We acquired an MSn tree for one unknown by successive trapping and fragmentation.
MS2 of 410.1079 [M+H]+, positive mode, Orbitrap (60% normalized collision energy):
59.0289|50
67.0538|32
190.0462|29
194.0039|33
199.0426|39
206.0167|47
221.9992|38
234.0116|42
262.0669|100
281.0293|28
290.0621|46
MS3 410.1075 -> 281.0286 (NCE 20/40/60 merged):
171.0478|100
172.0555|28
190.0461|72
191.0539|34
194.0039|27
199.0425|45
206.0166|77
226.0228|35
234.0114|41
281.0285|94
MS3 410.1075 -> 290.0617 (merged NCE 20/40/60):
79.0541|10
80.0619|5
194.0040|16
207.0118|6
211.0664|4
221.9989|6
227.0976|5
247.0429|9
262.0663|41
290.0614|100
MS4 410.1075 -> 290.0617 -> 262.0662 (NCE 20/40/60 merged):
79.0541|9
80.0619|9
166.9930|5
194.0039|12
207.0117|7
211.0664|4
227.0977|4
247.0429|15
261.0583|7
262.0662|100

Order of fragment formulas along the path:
C19H19ClF2N3O3+ -(C6H11NO2)-> C13H8ClF2N2O+
{"formula": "C19H18ClF2N3O3", "class": "Quinolines and derivatives / Quinoline carboxylic acids", "name": "Sitafloxacin", "smiles": "OC(=O)c1cn(C2CC2F)c2c(Cl)c(N3CC(N)C4(CC4)C3)c(F)cc2c1=O"}
